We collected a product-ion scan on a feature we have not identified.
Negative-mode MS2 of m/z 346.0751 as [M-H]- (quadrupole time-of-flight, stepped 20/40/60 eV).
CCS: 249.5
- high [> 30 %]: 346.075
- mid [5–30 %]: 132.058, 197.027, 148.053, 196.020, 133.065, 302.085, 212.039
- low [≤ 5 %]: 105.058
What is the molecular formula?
C17H17NO5S
Annotated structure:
c12ccc(S(=O)(=O)Nc3cccc(C(=O)O)c3C)cc1CC(C)O2
